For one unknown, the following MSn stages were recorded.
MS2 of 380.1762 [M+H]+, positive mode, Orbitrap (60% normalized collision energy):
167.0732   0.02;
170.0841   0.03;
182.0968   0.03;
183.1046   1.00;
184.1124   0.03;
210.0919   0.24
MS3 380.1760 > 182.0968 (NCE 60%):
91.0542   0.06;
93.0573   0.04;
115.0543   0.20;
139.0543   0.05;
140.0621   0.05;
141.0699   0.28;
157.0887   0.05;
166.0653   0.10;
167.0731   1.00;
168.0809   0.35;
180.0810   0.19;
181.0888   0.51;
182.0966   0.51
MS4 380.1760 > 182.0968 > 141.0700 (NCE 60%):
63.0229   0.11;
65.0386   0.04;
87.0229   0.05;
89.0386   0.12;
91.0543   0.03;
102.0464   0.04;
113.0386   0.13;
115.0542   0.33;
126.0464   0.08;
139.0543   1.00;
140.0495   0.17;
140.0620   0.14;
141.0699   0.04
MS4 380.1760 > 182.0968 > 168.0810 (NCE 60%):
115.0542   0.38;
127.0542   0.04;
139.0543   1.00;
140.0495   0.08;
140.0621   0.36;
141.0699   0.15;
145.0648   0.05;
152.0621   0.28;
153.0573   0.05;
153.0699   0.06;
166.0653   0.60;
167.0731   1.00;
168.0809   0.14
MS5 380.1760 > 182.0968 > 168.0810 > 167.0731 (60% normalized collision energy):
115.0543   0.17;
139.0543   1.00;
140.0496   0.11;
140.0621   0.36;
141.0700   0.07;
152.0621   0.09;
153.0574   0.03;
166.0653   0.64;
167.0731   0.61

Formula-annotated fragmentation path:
C25H22N3O+ -(C12H10N2O)-> C13H12N+ -(C2H3N)-> C11H9+
C25H22N3O+ -(C12H10N2O)-> C13H12N+ -(CH2)-> C12H10N+ -(H)-> C12H9N+
formula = C25H21N3O
class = Organoheterocyclic compounds > Pyridines and derivatives > Phenylpyridines
name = Wnt-C59
smiles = Cc1cc(-c2ccc(CC(=O)Nc3ccc(-c4cccnc4)cc3)cc2)ccn1
